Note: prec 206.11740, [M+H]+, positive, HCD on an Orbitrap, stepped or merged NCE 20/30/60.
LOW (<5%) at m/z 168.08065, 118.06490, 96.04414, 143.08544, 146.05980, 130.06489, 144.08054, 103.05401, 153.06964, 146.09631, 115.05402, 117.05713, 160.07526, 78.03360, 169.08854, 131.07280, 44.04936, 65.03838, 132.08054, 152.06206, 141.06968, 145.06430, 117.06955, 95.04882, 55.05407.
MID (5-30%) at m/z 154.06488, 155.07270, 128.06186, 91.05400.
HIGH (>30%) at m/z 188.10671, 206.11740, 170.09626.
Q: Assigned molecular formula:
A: C12H15NO2
Q: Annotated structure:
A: Cc1ccc(N2CCCC2)c(C(=O)O)c1
Q: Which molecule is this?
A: 5-methyl-2-(pyrrolidin-1-yl)benzoic acid
